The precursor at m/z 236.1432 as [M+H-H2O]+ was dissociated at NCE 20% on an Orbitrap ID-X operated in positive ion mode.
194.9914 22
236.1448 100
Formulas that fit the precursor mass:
C17H19NO (-0.7 ppm), C7H17F2N7O (+0.9 ppm), C9H21ClFN5 (-1.8 ppm), C9H23N3O3S (+1.9 ppm), C12H19F4N (+4.4 ppm)
Which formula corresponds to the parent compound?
C17H19NO
